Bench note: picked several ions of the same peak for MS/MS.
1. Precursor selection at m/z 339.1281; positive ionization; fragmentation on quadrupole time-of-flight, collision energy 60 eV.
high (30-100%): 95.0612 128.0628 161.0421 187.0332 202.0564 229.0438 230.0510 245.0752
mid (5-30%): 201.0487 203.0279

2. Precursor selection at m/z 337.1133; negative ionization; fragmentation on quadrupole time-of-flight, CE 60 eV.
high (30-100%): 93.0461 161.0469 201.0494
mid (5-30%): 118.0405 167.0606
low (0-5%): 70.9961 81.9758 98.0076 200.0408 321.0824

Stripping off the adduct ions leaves 338.1208 from 339.1281 as [M+H]+; 338.1206 from 337.1133 as [M-H]-.
Formula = C18H18N4OS
Fragments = from the [M-H]- precursor, 321.0824 C17H13N4OS-, 201.0494 C11H9N2S-, 200.0408 C11H8N2S-, 118.0405 C6H4N3-, 93.0461 C5H5N2-
Smiles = Cc1nnccc1C(=O)Nc1nc(-c2ccccc2)c(C(C)C)s1
